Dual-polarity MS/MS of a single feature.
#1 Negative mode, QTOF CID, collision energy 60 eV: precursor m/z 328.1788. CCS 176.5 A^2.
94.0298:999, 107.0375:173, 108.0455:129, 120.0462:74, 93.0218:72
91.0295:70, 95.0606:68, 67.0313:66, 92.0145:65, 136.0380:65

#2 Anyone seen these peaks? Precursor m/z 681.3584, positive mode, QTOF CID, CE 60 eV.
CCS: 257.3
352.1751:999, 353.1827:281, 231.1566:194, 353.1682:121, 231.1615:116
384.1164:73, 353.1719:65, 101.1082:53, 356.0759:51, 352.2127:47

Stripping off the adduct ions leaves 329.1861 from 328.1788 as [M-H]-, 329.1846 from 681.3584 as [2M+Na]+.
{"formula": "C17H23N5O2", "fragments": "from the [2M+Na]+ precursor, 352.1751 C17H23N5NaO2+; 101.1082 C5H13N2+", "smiles": "CCn1ccnc1CN1CCCN(C(=O)c2cccnc2O)CC1"}
